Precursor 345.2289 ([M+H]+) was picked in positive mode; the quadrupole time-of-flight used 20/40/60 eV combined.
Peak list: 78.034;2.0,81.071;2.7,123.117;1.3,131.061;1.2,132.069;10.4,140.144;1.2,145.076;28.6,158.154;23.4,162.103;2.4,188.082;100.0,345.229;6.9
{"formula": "C19H28N4O2", "fragments": "188.082 C10H10N3O+; 158.154 C9H20NO+; 145.076 C9H9N2+", "smiles": "CC(C)CC1(CO)CCCN1C(=O)NCCc1cn2ccccc2n1", "name": "2-(hydroxymethyl)-N-(2-{imidazo[1,2-a]pyridin-2-yl}ethyl)-2-(2-methylpropyl)pyrrolidine-1-carboxamide"}
